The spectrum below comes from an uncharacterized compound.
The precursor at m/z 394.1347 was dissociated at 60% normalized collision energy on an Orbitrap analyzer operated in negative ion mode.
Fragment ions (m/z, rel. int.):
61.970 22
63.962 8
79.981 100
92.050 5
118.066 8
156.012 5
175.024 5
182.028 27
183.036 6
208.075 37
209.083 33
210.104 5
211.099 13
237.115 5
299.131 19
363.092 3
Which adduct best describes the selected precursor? [M-H]-. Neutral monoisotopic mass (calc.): 395.1416. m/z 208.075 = C12H8N4-. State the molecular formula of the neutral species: C20H21N5O2S. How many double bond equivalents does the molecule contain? 13. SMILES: CC(Nc1nc(-c2cccnc2)nc2c1CCC2)c1cccc(S(N)(=O)=O)c1.
